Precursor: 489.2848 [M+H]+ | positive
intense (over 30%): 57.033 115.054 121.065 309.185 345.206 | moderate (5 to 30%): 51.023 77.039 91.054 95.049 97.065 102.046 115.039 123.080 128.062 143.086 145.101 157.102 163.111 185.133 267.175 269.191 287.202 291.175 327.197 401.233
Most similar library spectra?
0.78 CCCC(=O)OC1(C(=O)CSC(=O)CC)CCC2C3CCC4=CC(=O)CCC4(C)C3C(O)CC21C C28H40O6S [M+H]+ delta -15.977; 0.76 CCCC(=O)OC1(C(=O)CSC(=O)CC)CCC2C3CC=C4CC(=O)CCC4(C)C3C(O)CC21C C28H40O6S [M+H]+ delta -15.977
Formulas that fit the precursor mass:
C28H40O7 (+0.2 ppm), C20H42ClFN4O6 (-0.3 ppm), C18H42Cl2N8O3 (+3.7 ppm); 75 CHNOPSFCl formulas within 5 ppm
Which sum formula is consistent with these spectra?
C28H40O7
Give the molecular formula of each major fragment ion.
345.206 C21H29O4+, 309.185 C21H25O2+, 121.065 C8H9O+, 115.054 C9H7+, 57.033 C3H5O+
Chemical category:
Pregnane steroids
What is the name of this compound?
Hydrocortisone buteprate
Write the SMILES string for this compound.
CCCC(=O)OC1(C(=O)COC(=O)CC)CCC2C3CCC4=CC(=O)CCC4(C)C3C(O)CC21C
Instrument:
Orbitrap ID-X, MSn scans merged into one pseudo-MS2
Which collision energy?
NCE 20/30/40/60 merged
